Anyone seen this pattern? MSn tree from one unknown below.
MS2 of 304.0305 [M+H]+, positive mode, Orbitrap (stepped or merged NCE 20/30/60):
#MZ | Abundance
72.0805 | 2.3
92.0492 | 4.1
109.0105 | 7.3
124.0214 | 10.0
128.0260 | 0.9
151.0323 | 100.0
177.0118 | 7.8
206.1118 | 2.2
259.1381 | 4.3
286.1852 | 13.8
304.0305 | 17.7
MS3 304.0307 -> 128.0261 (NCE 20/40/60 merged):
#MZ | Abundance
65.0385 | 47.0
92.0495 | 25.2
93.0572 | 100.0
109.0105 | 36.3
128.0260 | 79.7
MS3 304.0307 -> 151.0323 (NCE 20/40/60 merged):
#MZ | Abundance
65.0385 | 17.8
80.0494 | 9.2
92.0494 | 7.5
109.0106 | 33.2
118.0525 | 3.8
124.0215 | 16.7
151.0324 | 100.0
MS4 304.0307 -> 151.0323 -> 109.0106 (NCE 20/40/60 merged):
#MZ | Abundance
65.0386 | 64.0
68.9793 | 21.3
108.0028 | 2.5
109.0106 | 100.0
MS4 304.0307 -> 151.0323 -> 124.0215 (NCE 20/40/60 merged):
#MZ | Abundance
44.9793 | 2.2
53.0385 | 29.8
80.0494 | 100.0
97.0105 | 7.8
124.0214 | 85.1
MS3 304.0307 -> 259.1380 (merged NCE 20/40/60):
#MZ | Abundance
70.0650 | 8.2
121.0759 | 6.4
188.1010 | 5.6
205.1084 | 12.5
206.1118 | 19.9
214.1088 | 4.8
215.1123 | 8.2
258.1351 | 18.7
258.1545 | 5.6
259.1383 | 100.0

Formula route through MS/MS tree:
C14H11ClN3OS+ -(C8H4N2OS)-> C6H7ClN+
C14H11ClN3OS+ -(C7H4ClNO)-> C7H7N2S+ -(CH2N2)-> C6H5S+
C14H11ClN3OS+ -(C7H4ClNO)-> C7H7N2S+ -(CHN)-> C6H6NS+
- Formula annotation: C14H10ClN3OS
- Give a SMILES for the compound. O=C(Nc1nc2ccccc2s1)Nc1ccccc1Cl
